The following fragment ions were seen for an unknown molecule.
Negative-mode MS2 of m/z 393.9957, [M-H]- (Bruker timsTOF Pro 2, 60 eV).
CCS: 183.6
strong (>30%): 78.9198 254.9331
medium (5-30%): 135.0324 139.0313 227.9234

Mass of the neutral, [M-H]- basis: 393.9957 + 1.0073 = 395.0030 Da
The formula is C16H15BrClN3O2 (-1.6 ppm, RDBE 10).
Peak-by-peak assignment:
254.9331 C9H5BrClN2-, loss of C7H9NO2
78.9198 Br-, loss of C16H14ClN3O2; bromide
Fragment-to-structure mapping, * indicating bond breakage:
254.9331 *Nc1ccc2c(Cl)ccc(Br)c2n1
Output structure O=C1CCC(CC(=O)Nc2ccc3c(Cl)ccc(Br)c3n2)CN1, formula C16H15BrClN3O2.
